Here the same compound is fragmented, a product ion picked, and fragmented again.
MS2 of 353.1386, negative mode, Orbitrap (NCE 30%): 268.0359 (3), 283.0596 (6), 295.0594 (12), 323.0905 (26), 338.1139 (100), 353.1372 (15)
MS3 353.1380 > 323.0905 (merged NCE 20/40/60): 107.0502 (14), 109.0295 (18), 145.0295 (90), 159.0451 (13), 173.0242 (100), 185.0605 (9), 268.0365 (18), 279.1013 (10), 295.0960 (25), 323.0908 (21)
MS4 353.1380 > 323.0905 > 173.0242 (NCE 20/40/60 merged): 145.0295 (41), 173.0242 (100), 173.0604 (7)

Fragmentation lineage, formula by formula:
C21H21O5- -(C2H6)-> C19H15O5- -(C9H10O2)-> C10H5O3-
Fragmented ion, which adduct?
[M-H]-
Chemical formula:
C21H22O5
Origin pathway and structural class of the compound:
Shikimates and Phenylpropanoids > Isoflavonoids > 2-arylbenzofurans
Report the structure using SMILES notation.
COc1cc2oc(-c3ccc(O)cc3O)cc2c(OC)c1CC=C(C)C
Proper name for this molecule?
Gancaonin I
Taxa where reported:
Glycyrrhiza uralensis
